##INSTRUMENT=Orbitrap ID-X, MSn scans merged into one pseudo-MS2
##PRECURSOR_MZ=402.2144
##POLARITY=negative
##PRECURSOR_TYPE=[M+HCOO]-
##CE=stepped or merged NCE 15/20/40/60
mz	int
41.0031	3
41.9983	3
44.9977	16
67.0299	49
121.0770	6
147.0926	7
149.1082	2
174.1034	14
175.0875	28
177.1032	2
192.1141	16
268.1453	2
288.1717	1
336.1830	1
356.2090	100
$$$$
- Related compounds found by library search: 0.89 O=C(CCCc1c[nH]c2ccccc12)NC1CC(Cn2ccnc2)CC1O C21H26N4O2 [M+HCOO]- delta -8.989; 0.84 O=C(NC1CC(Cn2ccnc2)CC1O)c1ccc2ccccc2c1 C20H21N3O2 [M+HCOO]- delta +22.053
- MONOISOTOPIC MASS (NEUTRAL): 357.2165
- Which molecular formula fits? C19H27N5O2
- Give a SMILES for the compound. C1CCCc2[nH]nc(CCC(=O)NC3CC(Cn4cccn4)CC3O)c21
